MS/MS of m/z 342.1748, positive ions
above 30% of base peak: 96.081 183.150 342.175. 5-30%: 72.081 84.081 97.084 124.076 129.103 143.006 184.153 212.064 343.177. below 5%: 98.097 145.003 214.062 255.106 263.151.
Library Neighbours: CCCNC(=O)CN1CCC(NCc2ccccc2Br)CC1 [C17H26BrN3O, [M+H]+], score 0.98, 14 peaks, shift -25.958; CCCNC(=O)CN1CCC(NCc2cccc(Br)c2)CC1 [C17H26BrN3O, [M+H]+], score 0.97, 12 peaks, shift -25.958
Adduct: [M+H]+
Neutral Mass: 341.1670
Formula: C17H25ClFN3O
Fragments: 183.150 C10H19N2O+; 96.081 C6H10N+; 72.081 C4H10N+
Groups: amide; secondary amine; tertiary amine; benzene ring; piperidine; aryl fluoride; aryl chloride
Smiles: CCCNC(=O)CN1CCC(NCc2c(F)cccc2Cl)CC1
Instrument: Bruker timsTOF Pro 2
Collision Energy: 20/40/60 eV combined
Ccs: 178.2
